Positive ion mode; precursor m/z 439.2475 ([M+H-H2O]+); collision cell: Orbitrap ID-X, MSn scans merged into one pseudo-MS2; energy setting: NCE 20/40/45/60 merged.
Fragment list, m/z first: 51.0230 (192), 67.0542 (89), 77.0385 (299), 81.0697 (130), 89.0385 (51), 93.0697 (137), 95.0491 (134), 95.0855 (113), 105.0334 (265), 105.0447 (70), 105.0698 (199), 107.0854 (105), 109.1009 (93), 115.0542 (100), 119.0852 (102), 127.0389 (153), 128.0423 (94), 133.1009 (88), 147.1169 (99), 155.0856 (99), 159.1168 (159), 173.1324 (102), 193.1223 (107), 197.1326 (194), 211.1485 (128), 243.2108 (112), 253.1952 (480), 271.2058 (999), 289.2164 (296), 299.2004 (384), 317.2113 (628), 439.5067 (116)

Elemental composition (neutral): C27H36O6. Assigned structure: C=C1C(O)C(OC(=O)c2ccccc2)C2C(C)(C(=O)O)CCCC2(C)C1CCC(C)=CCO. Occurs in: Scoparia dulcis.
